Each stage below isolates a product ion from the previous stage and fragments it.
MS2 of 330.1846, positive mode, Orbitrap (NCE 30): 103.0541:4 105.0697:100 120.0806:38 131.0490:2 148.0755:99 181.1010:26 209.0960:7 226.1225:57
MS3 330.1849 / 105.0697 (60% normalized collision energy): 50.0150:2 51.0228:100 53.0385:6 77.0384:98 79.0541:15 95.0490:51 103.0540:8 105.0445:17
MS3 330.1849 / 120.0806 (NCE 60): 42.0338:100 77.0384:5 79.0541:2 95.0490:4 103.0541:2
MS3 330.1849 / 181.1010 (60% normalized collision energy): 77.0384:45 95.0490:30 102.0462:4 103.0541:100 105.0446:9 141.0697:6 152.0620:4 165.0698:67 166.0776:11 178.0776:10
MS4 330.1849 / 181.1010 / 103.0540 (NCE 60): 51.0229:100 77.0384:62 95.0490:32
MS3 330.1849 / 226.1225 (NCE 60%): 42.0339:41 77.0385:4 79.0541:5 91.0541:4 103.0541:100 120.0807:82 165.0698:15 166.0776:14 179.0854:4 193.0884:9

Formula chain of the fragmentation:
C23H24NO+, minus C15H15NO gives C8H9+
C23H24NO+, minus C15H14O gives C8H10N+
C23H24NO+, minus C9H11NO gives C14H13+, minus C6H6 gives C8H7+
C23H24NO+, minus C8H8 gives C15H16NO+
Precursor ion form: [M+H]+
Identify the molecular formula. C23H23NO
Which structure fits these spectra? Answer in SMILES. CC(NC(=O)C(C)(c1ccccc1)c1ccccc1)c1ccccc1
